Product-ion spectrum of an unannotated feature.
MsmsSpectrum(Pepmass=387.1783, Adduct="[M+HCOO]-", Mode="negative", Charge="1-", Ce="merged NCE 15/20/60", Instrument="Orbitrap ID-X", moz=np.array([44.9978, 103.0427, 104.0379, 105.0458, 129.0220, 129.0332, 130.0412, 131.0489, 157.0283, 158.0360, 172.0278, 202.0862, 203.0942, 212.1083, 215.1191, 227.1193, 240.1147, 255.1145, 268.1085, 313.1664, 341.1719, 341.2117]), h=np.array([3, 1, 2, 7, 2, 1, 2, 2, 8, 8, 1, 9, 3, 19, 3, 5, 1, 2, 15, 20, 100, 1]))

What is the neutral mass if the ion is [M+HCOO]-? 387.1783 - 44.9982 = 342.1801 Da.
Got 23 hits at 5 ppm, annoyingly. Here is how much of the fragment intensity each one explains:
C17H22N6O2 -1.0 ppm, 99%
C12H23ClN10 +1.5 ppm, 96%
C12H22F4N6O +2.8 ppm, 87%
Top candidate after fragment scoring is C17H22N6O2 at -1.0 ppm with RDBE 10.
Subformula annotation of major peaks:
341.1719 C17H21N6O2-, loss of formic acid from the adduct (CH2O2)
158.0360 C8H4N3O-, loss of C10H19N3O3
157.0283 C8H3N3O-, loss of C10H20N3O3
It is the C17H22N6O2 compound drawn as C(=O)(c1nnn(-c2ccc(NC(=O)CC3CCCC3)cc2)n1)N(C)C.
